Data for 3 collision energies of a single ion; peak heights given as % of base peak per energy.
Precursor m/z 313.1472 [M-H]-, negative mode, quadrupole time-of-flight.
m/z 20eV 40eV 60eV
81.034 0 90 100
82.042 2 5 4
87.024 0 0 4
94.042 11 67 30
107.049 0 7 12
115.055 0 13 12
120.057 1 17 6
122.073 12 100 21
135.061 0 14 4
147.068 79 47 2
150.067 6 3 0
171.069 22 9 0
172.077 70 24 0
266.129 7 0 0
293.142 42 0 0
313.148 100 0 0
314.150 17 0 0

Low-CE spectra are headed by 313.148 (C17H18FN4O-); high-CE spectra are headed by 81.034 (C5H5O-).
Formula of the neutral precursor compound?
C17H19FN4O
Structure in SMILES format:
O=C(NCc1ccc(C2CC2)cc1F)C1CCc2nncn2C1
